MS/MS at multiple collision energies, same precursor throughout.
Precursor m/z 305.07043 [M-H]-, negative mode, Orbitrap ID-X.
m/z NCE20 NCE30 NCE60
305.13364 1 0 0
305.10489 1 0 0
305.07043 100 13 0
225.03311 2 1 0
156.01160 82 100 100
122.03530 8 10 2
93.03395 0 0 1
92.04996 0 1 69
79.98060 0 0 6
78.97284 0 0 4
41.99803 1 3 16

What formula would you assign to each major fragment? 41.99803 CNO-
Deduce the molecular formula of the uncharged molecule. C13H14N4O3S
Compound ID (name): N-{2-[(phenylsulfonyl)amino]ethyl}pyrazine-2-carboxamide
Identify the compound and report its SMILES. O=S(=O)(NCCNC(=O)c1cnccn1)c1ccccc1
